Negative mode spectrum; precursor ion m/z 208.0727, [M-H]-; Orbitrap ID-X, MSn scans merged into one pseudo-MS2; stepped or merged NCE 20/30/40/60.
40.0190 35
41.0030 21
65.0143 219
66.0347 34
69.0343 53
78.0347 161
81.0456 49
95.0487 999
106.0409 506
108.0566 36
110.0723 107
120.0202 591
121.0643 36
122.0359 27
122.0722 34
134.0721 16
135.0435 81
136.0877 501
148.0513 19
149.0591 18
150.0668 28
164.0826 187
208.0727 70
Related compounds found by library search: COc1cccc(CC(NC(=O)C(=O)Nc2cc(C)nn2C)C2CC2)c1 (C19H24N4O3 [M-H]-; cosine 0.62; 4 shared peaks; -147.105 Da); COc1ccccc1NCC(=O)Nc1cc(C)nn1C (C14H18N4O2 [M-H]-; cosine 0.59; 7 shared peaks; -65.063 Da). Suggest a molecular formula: C9H11N3O3. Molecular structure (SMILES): n1c(C)cc2n1CCC(=O)N2CC(=O)O.
